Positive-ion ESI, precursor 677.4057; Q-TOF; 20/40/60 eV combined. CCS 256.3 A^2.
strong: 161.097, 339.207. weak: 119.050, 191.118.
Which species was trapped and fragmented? [2M+H]+. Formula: C21H26N2O2. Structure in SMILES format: Cc1ccc(NCc2cccc3c2OC(C)(C)C3)cc1C(=O)N(C)C.
